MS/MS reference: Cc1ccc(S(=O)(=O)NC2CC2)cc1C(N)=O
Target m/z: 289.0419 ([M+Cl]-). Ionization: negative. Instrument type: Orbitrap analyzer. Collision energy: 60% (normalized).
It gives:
strong (>30%): 41.9980 [CNO-] 134.0601
medium (5-30%): 63.9619 [O2S-]
